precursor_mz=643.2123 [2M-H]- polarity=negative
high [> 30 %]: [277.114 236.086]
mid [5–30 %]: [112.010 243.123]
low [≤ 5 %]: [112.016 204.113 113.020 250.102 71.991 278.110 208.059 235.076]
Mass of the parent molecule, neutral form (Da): 322.1100. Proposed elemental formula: C14H18N4O3S. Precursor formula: C28H35N8O6S2-. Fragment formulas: 112.010 C4H4N2S-. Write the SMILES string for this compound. CCn1cc(C(=O)NCc2nc(C(=O)O)cs2)c(C(C)C)n1. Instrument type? Bruker timsTOF Pro 2. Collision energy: 60 eV. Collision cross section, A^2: 254.4.
